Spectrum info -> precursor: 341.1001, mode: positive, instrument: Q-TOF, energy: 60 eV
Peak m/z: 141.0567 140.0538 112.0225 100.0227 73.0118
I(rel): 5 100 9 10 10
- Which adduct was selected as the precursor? [M+H]+
- Provide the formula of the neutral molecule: C15H20N2O3S2
- Structure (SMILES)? COc1ccc(C)cc1S(=O)(=O)NC(C)(C)c1nc(C)cs1
